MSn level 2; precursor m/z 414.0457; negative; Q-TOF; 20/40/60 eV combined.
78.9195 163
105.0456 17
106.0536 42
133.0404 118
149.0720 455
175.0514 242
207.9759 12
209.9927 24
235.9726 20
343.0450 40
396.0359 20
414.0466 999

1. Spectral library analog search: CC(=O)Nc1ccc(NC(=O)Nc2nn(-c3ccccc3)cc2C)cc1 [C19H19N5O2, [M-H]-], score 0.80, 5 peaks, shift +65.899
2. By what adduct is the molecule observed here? [M-H]-
3. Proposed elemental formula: C19H18BrN3O3
4. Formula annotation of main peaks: 175.0514 C9H7N2O2-; 149.0720 C8H9N2O-; 133.0404 C7H5N2O-; 106.0536 C6H6N2-; 78.9195 Br-
5. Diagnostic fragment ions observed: 78.9195 = bromide
6. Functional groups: amide, benzene ring, aryl bromide
7. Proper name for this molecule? 2-(6-bromo-1,2,3,4-tetrahydroisoquinolin-2-yl)-N-(4-acetamidophenyl)-2-oxoacetamide
8. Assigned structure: c1cc(NC(=O)C(=O)N2CCc3cc(Br)ccc3C2)ccc1NC(C)=O
